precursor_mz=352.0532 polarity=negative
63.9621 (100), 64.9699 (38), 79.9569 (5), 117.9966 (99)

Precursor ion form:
[M-H]-
Formula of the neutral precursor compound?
C15H16ClN3O3S
Annotated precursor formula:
C15H15ClN3O3S-
Q: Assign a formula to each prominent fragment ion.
79.9569 O3S-, 64.9699 HO2S-, 63.9621 O2S-
What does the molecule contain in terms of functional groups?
amide; sulfone; benzene ring; pyrazole; aryl chloride
Structure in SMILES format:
Cc1ccc(Cl)cc1NC(=O)c1c2c(nn1C)CCS(=O)(=O)C2
Which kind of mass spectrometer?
Orbitrap ID-X
Collision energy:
60% (normalized)
